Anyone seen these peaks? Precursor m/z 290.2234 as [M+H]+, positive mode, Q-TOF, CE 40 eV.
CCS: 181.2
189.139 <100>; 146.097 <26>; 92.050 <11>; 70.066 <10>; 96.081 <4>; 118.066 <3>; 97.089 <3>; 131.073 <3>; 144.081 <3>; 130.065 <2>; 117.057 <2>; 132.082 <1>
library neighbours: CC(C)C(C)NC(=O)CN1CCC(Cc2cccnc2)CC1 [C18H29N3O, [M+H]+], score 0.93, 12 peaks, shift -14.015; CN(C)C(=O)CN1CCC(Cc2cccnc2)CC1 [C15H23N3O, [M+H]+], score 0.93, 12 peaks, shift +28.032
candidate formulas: C17H27N3O (+2.5 ppm), C15H32NO2P (-3.3 ppm), C16H32ClNO (-3.9 ppm), C10H24FN9 (+7.8 ppm); 6 CHNOPSFCl formulas within 10 ppm
formula: C17H27N3O
smiles: CCC(C)NC(=O)CN1CCC(Cc2cccnc2)CC1
